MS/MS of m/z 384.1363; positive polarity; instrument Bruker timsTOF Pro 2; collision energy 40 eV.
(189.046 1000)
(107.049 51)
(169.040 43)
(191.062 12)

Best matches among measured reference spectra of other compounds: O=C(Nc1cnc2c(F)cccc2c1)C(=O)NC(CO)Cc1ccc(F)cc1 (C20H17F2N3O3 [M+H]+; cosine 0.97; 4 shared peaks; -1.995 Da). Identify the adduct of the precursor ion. [M+H]+. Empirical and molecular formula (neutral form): C20H18FN3O4. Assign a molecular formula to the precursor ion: C20H19FN3O4+. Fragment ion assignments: 189.046 C10H6FN2O+, 107.049 C7H7O+. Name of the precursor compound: N'-(8-fluoroquinolin-3-yl)-N-[(2R)-1-hydroxy-3-(4-hydroxyphenyl)propan-2-yl]ethanediamide. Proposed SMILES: O=C(Nc1cnc2c(F)cccc2c1)C(=O)NC(CO)Cc1ccc(O)cc1.
